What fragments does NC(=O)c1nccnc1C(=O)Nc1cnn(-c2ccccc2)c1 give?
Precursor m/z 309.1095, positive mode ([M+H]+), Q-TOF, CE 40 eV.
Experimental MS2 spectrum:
292.084 841
248.094 999
221.083 645
219.069 482
209.083 480
170.072 404
160.088 518
158.072 518
150.031 513
143.062 492
116.050 388
79.031 559
